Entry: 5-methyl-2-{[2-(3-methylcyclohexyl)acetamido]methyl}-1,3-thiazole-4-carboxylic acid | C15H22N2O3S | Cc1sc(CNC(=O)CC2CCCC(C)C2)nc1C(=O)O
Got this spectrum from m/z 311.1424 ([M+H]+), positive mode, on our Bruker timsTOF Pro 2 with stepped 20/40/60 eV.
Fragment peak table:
# 5-30%
69.0704 [C5H9+]	95.0864 [C7H11+]	110.0068 [C5H4NS+]	111.1177 [C8H15+]	126.0019 [C5H4NOS+]	139.1124 [C9H15O+]	293.1323 [C15H21N2O2S+]	311.1429 [C15H23N2O3S+]
# >30%
138.0018 [C6H4NOS+]	155.0284 [C6H7N2OS+]	156.0123 [C6H6NO2S+]	173.0390
